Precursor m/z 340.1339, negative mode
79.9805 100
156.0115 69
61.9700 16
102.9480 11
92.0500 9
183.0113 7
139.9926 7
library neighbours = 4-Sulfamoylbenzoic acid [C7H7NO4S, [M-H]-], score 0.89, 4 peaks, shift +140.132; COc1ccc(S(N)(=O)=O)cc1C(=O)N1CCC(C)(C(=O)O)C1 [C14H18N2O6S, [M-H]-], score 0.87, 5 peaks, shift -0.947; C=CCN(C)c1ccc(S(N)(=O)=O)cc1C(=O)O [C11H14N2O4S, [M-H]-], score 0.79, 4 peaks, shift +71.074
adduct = [M-H]-
candidate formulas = C15H23N3O4S (+0.7 ppm), C10H18F3N7O3 (-3.4 ppm), C9H24N7O3PS (+3.8 ppm), C16H24FN3S2 (+4.7 ppm); 29 CHNOPSFCl formulas within 5 ppm
formula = C15H23N3O4S
fragments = 183.0113 C8H7O3S-, 92.0500 C6H6N-, 79.9805 H2NO2S-, 61.9700 NOS-
class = Benzenoids > Benzene and substituted derivatives > Benzenesulfonamides
groups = amide; methoxy; tertiary amine; sulfonamide; benzene ring; pyrrolidine
smiles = CCN1CCCC1CNC(=O)c1cc(S(N)(=O)=O)ccc1OC
name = Levosulpiride
instrument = Orbitrap ID-X
collision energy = NCE 60
